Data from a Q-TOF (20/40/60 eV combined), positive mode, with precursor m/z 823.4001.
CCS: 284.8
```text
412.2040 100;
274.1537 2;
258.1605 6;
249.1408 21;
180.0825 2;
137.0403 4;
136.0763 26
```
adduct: [2M+H]+
neutral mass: 411.1958
formula: C23H26FN3O3
smiles: COc1ccccc1N1CCC(N2CCN(C(=O)c3ccc(C)c(F)c3)CC2)C1=O
